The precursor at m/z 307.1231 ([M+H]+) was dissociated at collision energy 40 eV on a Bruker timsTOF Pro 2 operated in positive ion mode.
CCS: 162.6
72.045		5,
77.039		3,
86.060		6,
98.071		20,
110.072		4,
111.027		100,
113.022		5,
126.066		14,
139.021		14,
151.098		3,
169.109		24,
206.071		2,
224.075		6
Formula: C14H18N4O2S
Fragments: 169.109 C7H13N4O+; 111.027 C6H7S+; 98.071 C4H8N3+
Rdbe: 8
Smiles: Cc1n[nH]c(C2CN(C(=O)Cc3ccc(C)s3)CCO2)n1
